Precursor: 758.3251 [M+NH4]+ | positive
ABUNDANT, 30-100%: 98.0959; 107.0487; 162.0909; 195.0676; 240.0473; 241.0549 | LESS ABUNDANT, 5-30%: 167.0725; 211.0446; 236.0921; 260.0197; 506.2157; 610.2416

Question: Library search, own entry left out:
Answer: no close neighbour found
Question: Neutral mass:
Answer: 740.2914
Question: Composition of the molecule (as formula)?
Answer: C37H48N4O8S2
Question: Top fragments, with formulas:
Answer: 610.2416 C32H40N3O5S2+; 236.0921 C12H14NO4+; 162.0909 C10H12NO+; 107.0487 C7H7O+; 98.0959 C6H12N+
Question: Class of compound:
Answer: Organic acids and derivatives > Carboxylic acids and derivatives > Amino acids, peptides, and analogues
Question: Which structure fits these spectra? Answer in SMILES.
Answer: CCCCC1(CCCC)CN(c2ccccc2)c2cc(SC)c(OCC(=O)NC(C(=O)NC(CC)C(=O)O)c3ccc(O)cc3)cc2S(=O)(=O)N1
Question: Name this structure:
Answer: Odevixibat
Question: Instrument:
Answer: Orbitrap ID-X
Question: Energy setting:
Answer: merged NCE 15/20/60
